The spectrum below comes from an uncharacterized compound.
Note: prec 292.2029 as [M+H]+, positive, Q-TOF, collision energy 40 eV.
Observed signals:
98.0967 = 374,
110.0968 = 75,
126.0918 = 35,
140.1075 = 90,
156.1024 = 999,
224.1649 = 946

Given [M+H]+, one obtains M = 292.2029 - 1.0073 = 291.1956 Da.
Neutral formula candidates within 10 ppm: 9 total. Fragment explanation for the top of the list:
C13H26FN3O3 -0.7 ppm, 62%
C14H30NO3P -2.4 ppm, 62%
C16H25N3O2 +3.3 ppm, 100%
C11H26ClN7 +6.2 ppm, 55%
C13H29N3O2S -8.3 ppm, 62%
Fragments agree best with C16H25N3O2, which has 6 rings plus double bonds and a +3.3 ppm error.
Fragment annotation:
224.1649 C13H22NO2+, loss of C3H4N2
156.1024 C8H14NO2+, loss of C8H12N2
140.1075 C8H14NO+, loss of C8H12N2O
126.0918 C7H12NO+, loss of C9H14N2O
110.0968 C7H12N+, loss of C9H14N2O2
98.0967 C6H12N+, loss of C10H14N2O2
The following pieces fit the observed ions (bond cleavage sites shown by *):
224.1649 *CC1CCCCN1C(=O)COC1CCCC1
140.1075 *CC(=O)N1CCCCC1C*
98.0967 *CC1CCCCN1*
Spectrum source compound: O=C(COC1CCCC1)N1CCCCC1Cn1cccn1, C16H25N3O2.
